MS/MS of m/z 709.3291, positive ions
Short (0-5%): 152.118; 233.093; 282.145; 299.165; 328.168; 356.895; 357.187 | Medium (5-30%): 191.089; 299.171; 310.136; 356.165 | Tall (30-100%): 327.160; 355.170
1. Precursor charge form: [2M+H]+
2. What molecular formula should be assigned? C18H19FN6O
3. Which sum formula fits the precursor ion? C36H39F2N12O2+
4. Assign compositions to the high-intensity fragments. 152.118 C8H14N3+
5. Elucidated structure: O=C(c1cn(Cc2cccc(F)c2)nn1)N1CCCC(c2ccn[nH]2)C1
6. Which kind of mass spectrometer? Bruker timsTOF Pro 2
7. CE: 40 eV
8. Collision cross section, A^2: 247.7
